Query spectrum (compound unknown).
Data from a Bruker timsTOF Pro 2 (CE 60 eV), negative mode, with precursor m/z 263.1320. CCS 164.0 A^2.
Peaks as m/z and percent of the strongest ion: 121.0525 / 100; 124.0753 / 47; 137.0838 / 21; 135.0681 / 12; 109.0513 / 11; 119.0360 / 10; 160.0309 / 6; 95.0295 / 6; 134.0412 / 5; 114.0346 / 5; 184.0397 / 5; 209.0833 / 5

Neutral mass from [M-H]-: 263.1320 + 1.0073 = 264.1393 Da.
13 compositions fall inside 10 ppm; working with C13H17FN4O (+2.4 ppm; RDBE 7).
My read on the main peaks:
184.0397 C9H4N4O-, loss of C4H12F
137.0838 C6H9N4-, loss of C7H7FO
134.0412 C8H5FN-, loss of C5H11N3O
121.0525 C5H5N4-, loss of C8H11FO
114.0346 C8H4N-, loss of C5H12FN3O
109.0513 C4H5N4-, loss of C9H11FO
95.0295 C6H4F-, loss of C7H12N4O
Substructure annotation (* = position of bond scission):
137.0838 *CNc1nnc(C(C)C)[nH]1
95.0295 *c1ccc(F)cc1*
Final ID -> COc1ccc(F)cc1CNc1nnc(C(C)C)[nH]1 | C13H17FN4O
